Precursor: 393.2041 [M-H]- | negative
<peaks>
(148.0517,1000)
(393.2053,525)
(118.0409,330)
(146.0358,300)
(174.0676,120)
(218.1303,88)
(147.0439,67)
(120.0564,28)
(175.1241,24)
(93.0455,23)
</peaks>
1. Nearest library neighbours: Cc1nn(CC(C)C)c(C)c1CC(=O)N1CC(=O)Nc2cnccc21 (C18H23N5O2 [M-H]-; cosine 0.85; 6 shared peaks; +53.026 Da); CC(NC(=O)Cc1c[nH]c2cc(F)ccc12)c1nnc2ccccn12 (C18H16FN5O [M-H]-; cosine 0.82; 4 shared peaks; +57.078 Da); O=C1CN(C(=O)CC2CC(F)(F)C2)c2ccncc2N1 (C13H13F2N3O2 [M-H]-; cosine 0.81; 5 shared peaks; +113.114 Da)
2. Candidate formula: C21H26N6O2
3. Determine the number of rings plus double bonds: 12
4. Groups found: amide; lactam; pyridine; piperidine; piperazine
5. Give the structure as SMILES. CC1CCN(c2ccc(C(=O)Nc3cccnc3N3CCNC(=O)C3)cn2)CC1
6. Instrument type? Bruker timsTOF Pro 2
7. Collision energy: 40 eV
8. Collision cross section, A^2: 208.5
